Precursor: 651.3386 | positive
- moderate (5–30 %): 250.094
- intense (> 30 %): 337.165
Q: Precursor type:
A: [2M+Na]+
Q: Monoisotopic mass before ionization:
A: 314.1743
Q: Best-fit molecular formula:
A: C17H22N4O2
Q: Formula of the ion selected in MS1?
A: C34H44N8NaO4+
Q: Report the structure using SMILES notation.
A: Cn1ccnc1CC(NC(=O)N1CCOCC1)c1ccccc1
Q: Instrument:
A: Bruker timsTOF Pro 2
Q: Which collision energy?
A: 40 eV
Q: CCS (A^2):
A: 258.1
